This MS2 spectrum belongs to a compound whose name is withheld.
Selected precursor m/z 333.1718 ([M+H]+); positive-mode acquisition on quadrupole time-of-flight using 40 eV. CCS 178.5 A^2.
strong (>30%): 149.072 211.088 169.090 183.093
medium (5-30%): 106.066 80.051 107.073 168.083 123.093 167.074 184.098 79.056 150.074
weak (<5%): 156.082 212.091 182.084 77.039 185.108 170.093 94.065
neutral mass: 332.1637
precursor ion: C20H21N4O+
fragments: 211.088 C13H11N2O+; 183.093 C12H11N2+; 169.090 C12H11N+; 168.083 C12H10N+; 149.072 C8H9N2O+; 107.073 C7H9N+; 106.066 C7H8N+; 80.051 C5H6N+
formula: C20H20N4O
rdbe: 13
groups: urea, benzene ring, pyridine
smiles: Cc1ccc(CNC(=O)NC(c2ccccc2)c2ccncc2)cn1
